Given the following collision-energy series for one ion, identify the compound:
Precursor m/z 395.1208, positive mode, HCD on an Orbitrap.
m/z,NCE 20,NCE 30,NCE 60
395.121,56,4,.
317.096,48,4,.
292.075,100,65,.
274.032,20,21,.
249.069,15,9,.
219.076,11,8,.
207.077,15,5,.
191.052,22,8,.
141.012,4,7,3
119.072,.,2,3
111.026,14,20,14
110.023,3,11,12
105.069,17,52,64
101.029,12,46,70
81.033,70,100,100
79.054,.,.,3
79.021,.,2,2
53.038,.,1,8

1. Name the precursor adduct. [M+H]+
2. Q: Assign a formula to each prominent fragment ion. 292.075 C13H14N3O3S+, 105.069 C8H9+, 101.029 C4H7NS+
3. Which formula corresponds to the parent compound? C17H22N4O3S2
4. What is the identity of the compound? 1-METHYL-N-(2-PHENYLETHYL)-3-(THIOMORPHOLINE-4-SULFONYL)-1H-PYRAZOLE-4-CARBOXAMIDE
5. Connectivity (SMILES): Cn1cc(C(=O)NCCc2ccccc2)c(S(=O)(=O)N2CCSCC2)n1
